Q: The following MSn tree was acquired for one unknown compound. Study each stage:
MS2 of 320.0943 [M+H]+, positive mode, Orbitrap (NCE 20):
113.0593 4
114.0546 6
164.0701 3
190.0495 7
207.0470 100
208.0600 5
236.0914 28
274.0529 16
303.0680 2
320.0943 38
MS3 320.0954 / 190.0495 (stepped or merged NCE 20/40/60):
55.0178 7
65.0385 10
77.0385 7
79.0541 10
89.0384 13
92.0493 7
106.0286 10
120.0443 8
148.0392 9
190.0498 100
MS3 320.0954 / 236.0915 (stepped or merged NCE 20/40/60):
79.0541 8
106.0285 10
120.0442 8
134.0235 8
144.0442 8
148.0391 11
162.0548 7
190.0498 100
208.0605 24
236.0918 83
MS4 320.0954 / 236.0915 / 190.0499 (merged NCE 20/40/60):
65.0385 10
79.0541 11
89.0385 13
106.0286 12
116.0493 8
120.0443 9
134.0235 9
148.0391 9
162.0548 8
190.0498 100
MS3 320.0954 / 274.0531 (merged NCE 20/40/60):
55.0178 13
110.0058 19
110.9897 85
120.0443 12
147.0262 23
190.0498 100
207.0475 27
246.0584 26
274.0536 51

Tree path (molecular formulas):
C16H18NO4S+, minus C6H10OS gives C10H8NO3+
C16H18NO4S+, minus C4H4S gives C12H14NO4+, minus C2H6O gives C10H8NO3+
C16H18NO4S+, minus C2H6O gives C14H12NO3S+
1. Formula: C16H17NO4S
2. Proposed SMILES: CCOC(=O)C1=C(N)OC2=C(C(=O)CCC2)C1c1cccs1
